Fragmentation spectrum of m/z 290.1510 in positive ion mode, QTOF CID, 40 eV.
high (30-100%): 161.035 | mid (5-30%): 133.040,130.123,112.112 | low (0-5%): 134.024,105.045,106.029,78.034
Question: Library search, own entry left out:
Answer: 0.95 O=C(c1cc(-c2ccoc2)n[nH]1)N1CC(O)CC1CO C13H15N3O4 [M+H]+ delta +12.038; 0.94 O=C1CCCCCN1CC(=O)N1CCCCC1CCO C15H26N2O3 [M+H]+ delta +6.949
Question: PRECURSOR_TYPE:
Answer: [M+H]+
Question: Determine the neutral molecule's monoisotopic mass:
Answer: 289.1426
Question: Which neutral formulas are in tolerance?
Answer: C10H22F3N3OS (+0.5 ppm), C15H19N3O3 (+3.7 ppm), C15H19F4N (-5.7 ppm), C12H20F5NO (-9.6 ppm); 21 CHNOPSFCl formulas within 10 ppm
Question: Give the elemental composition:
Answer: C15H19N3O3
Question: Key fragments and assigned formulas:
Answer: 161.035 C8H5N2O2+, 133.040 C7H5N2O+, 130.123 C7H16NO+
Question: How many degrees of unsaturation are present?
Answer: 8
Question: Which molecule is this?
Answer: {1-[3-(furan-3-yl)-1H-pyrazole-5-carbonyl]-3,4-dimethylpyrrolidin-3-yl}methanol
Question: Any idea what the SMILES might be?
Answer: CC1CN(C(=O)c2cc(-c3ccoc3)n[nH]2)CC1(C)CO
